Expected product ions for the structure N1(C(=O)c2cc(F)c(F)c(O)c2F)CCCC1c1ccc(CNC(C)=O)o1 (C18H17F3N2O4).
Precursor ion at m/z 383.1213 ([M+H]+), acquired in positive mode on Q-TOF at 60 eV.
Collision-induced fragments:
| m/z | Relative intensity |
| ---: | ---: |
| 175.0012 | 100 |
| 149.0843 | 5 |
| 147.0060 | 23 |
| 120.0814 | 7 |
| 119.0112 | 29 |
| 105.0710 | 9 |
| 103.0549 | 4 |
| 79.0555 | 4 |
